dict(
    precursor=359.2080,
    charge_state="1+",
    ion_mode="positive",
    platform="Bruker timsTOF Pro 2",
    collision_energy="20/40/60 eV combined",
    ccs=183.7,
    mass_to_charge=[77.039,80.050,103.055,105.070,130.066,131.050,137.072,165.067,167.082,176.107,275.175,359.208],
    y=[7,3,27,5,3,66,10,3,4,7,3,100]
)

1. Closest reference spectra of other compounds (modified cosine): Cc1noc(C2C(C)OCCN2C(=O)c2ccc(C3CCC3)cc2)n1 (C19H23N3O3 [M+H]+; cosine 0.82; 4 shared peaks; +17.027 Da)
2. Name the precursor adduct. [M+H]+
3. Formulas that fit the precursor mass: C18H34Cl2F2 (+0.4 ppm), C19H26N4O3 (+0.7 ppm), C18H30O7 (+4.4 ppm), C12H31FN6OS2 (+6.3 ppm), C12H31N4O6P (+7.3 ppm); 44 CHNOPSFCl formulas within 10 ppm
4. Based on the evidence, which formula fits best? C19H26N4O3
5. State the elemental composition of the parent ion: C19H27N4O3+
6. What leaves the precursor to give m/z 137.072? C12H18N2O2
7. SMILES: Cc1noc(C2(NC(=O)c3ccc(CCN(C)C)cc3)CCOCC2)n1
